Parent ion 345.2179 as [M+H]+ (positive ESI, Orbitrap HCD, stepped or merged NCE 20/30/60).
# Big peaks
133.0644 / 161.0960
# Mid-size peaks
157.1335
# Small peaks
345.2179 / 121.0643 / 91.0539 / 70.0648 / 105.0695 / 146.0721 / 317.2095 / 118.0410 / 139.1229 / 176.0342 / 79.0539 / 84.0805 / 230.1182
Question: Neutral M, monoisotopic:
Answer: 344.2100
Question: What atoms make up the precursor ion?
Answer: C20H29N2O3+
Question: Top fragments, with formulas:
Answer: 161.0960 C11H13O+, 157.1335 C8H17N2O+, 133.0644 C9H9O+
Question: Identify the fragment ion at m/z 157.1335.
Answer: C8H17N2O+
Question: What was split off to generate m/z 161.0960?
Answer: C9H16N2O2
Question: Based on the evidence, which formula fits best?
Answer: C20H28N2O3
Question: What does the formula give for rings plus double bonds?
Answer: 8
Question: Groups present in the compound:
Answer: amide; methoxy; benzene ring; piperidine
Question: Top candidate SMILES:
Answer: COc1ccc(C2(C(=O)N3CCC(N(C)C(C)=O)CC3)CCC2)cc1
